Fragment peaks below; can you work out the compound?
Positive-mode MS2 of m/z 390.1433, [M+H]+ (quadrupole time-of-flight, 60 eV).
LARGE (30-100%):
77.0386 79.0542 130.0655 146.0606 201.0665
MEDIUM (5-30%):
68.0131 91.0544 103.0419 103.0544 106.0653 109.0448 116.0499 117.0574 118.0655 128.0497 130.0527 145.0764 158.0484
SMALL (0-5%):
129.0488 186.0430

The [M+H]+ assignment implies a neutral mass of 390.1433 - 1.0073 = 389.1360 Da.
formula_candidates=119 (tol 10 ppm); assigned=C20H18F3N3O2; error=+2.3 ppm; rdbe=12
Annotated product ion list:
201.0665 C11H9N2O2+, loss of C9H10F3N
146.0606 C9H8NO+, loss of C11H11F3N2O
130.0655 C9H8N+, loss of C11H11F3N2O2
79.0542 C6H7+, loss of C14H12F3N3O2
77.0386 C6H5+, loss of C14H14F3N3O2; phenyl
Solution: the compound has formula C20H18F3N3O2 and SMILES Cc1ccc(-n2[nH]c(C(=O)NC(Cc3ccccc3)C(F)(F)F)cc2=O)cc1.
